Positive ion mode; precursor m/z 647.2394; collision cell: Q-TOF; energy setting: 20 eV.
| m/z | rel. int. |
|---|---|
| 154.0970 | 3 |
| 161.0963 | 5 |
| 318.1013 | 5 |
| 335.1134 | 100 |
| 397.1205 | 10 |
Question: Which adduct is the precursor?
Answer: [2M+Na]+
Question: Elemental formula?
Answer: C13H20N4O3S
Question: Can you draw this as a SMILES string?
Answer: CCCc1cc(O)nc(SC(C(=O)NC(N)=O)C(C)C)n1
